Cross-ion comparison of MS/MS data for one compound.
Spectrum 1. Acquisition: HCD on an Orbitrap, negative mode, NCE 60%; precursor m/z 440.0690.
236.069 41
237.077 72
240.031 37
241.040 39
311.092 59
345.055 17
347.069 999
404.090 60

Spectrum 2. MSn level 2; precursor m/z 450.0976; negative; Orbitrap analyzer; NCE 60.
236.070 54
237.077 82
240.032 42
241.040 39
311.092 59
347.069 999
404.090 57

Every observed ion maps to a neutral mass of 405.0996 from 440.0690 as [M+Cl]-; 405.0994 from 450.0976 as [M+HCOO]-.
{"formula": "C21H16ClN5O2", "fragments": "from the [M+Cl]- precursor, 404.090 C21H15ClN5O2-, 347.069 C19H12ClN4O-, 311.092 C19H11N4O-", "smiles": "[nH]1c(Nc2ccc(Cl)cc2)nc2ccc(C(=O)c3ccnc(C(=O)NC)c3)cc12", "name": "4-{2-[(4-CHLOROPHENYL)AMINO]-1H-1,3-BENZODIAZOLE-5-CARBONYL}-N-METHYLPYRIDINE-2-CARBOXAMIDE"}
